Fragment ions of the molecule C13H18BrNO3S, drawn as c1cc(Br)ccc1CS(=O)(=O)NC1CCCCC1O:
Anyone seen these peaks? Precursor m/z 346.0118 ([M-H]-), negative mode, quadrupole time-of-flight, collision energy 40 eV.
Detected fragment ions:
63.9627: 62
78.9166: 6
78.9726: 12
159.0382: 15
247.9375: 100
346.0108: 57
